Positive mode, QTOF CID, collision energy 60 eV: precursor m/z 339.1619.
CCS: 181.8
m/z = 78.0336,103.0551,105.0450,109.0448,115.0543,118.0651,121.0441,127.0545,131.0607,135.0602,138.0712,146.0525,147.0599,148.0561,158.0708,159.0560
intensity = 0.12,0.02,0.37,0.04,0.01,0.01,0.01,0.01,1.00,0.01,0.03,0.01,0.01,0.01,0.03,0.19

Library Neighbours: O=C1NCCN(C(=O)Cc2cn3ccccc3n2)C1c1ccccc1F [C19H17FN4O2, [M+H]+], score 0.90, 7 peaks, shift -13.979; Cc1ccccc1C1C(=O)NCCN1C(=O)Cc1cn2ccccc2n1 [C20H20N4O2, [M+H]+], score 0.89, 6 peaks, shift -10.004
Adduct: [M+H]+
Neutral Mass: 338.1543
Formula: C19H19FN4O
Fragments: 159.0560 C9H7N2O+, 131.0607 C8H7N2+, 105.0450 C6H5N2+
Rdbe: 12
Smiles: O=C(Cc1cn2ccccc2n1)N1CCNCC1c1cccc(F)c1
